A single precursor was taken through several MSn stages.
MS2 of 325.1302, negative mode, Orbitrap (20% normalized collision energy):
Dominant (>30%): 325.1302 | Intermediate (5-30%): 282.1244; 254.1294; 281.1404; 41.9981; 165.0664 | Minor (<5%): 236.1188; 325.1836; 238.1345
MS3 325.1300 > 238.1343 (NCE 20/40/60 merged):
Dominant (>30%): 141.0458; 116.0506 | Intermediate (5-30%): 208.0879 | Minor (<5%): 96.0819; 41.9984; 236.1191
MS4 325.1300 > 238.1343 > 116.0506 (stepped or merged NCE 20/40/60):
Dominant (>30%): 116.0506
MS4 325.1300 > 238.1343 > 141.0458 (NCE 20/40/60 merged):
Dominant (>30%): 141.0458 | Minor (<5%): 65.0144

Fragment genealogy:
C17H17N4O3- -(C2HNO3)-> C15H16N3- -(C7H10N2)-> C8H6N-
C17H17N4O3- -(C2HNO3)-> C15H16N3- -(C6H11N)-> C9H5N2-
- What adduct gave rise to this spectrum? [M-H]-
- What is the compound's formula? C17H18N4O3
- SMILES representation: O=C1NC(=O)C2(CCCCC2NC(=O)c2cc3ccccc3[nH]2)N1
